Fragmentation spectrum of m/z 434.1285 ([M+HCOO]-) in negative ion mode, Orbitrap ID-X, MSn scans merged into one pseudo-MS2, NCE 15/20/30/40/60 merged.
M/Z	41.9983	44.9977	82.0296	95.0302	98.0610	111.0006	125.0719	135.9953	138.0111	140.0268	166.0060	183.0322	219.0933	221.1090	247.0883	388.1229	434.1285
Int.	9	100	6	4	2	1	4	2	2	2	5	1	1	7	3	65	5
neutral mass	389.1306
formula	C20H21ClFN3O2
diagnostic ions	41.9983 = cyanate
rdbe	11
groups	lactam; urea; benzene ring; aryl fluoride; aryl chloride
smiles	c1(CN2CC(CNC(=O)NCc3ccc(Cl)cc3)CC2=O)ccc(F)cc1
